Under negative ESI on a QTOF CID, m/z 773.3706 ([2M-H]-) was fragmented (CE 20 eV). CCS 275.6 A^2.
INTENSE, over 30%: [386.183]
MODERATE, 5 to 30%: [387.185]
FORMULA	C19H25N5O4
PRECURSOR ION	C38H49N10O8-
FRAGMENTS	386.183 C19H24N5O4-
